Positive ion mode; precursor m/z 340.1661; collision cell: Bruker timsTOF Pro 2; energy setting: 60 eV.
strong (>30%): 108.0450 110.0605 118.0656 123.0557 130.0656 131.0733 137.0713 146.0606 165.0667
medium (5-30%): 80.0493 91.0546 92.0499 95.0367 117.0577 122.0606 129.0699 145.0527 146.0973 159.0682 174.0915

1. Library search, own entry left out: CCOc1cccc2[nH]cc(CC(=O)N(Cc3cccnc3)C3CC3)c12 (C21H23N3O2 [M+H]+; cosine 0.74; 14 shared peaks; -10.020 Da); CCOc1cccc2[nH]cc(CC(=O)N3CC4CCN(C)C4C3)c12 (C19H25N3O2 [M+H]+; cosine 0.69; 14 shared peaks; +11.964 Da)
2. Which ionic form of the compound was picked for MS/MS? [M+H]+
3. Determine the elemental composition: C19H21N3O3
4. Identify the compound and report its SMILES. c12cccc(OCC)c1c(CC(=O)NCc1ccncc1OC)c[nH]2
5. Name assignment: 2-(4-ethoxy-1H-indol-3-yl)-N-[(3-methoxypyridin-4-yl)methyl]acetamide
